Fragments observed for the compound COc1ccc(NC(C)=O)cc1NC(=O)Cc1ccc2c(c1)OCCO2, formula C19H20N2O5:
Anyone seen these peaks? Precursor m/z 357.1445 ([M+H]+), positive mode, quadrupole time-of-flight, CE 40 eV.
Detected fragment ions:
large [over 30%]:
139.087 [C7H11N2O+]	149.060 [C9H9O2+]	181.098 [C9H13N2O2+]
medium [5 to 30%]:
107.061 [C6H7N2+]	108.045	124.064	140.071	166.074 [C8H10N2O2+]
